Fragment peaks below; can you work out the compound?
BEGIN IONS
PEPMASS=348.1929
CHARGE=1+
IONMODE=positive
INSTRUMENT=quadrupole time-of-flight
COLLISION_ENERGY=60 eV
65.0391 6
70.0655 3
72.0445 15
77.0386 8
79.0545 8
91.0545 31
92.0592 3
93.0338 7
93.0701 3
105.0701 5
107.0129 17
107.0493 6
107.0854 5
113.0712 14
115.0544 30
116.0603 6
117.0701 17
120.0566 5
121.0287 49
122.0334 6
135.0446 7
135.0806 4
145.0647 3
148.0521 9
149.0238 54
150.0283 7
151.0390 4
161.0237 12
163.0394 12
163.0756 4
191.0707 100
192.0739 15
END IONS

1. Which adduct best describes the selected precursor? [M+H]+
2. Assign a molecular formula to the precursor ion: C18H26N3O4+
3. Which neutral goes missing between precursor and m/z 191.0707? C7H15N3O
4. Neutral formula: C18H25N3O4
5. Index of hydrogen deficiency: 8
6. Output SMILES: CN(C)C(=O)N1CCN(C(=O)c2ccc3c(c2O)OC(C)(C)C3)CC1
